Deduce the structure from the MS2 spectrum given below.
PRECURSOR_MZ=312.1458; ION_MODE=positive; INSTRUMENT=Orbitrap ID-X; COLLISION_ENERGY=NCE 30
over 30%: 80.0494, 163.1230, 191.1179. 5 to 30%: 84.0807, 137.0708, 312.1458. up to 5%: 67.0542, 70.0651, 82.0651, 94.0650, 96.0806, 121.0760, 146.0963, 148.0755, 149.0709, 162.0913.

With [M+H]+ as the ion type, we get M = 312.1458 - 1.0073 = 311.1385.
Candidates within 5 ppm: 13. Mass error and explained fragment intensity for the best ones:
C16H17N5O2 +1.0 ppm, 100%
C13H18FN5O3 -2.7 ppm, 100%
C11H18ClN9 +3.7 ppm, 95%
C14H22N3O3P -4.4 ppm, 100%
C15H22ClN3O2 -4.9 ppm, 100%
Rather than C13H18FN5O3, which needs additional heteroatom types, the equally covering C16H17N5O2 is selected (+1.0 ppm, RDBE 11).
Working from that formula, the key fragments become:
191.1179 C11H15N2O+, loss of C5H3N3O
163.1230 C10H15N2+, loss of C6H3N3O2
149.0709 C8H9N2O+, loss of C8H9N3O
137.0708 C7H9N2O+, loss of C9H9N3O
96.0806 C6H10N+, loss of C10H8N4O2
84.0807 C5H10N+, loss of C11H8N4O2; tetrahydropyridinium (piperidine type)
80.0494 C5H6N+, loss of C11H12N4O2
Fragment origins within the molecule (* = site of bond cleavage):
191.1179 *C1CCCN(C(=O)Cn2cccc2)C1
84.0807 *C1CCCN(*)C1
80.0494 *Cn1cccc1
What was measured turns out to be N#Cc1nccnc1OC1CCCN(C(=O)Cn2cccc2)C1, i.e. C16H17N5O2.
